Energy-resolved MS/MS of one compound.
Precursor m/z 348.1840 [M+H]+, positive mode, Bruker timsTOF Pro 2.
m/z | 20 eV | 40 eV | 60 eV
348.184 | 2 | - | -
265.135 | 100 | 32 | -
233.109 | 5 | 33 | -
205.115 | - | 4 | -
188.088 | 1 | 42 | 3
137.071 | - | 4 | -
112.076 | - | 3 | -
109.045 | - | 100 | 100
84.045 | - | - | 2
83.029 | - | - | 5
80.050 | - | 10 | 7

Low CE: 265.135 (C14H18FN2O2+) most intense. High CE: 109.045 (C7H6F+) most intense.
Question: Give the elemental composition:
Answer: C17H22FN5O2
Question: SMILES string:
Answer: COC1CC(c2nncn2C)N(CC(=O)NCc2ccccc2F)C1
